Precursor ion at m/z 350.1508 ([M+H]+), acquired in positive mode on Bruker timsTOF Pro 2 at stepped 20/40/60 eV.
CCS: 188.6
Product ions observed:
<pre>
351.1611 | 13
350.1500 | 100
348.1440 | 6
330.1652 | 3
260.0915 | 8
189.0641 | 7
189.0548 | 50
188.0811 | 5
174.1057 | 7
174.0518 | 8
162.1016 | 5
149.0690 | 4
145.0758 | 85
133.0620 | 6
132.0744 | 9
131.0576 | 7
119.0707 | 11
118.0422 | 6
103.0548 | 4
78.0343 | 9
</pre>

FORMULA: C20H19N3O3
GROUPS: amide, methoxy, benzene ring, pyridine, furan, imidazole
SMILES: COc1ccc2oc(C(=O)NCCc3cn4ccccc4n3)c(C)c2c1
